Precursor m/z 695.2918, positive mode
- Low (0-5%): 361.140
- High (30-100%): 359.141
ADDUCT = [2M+Na]+
FORMULA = C17H24N2O3S
PRECURSOR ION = C34H48N4NaO6S2+
INSTRUMENT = Bruker timsTOF Pro 2
COLLISION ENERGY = 40 eV
CCS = 251.0
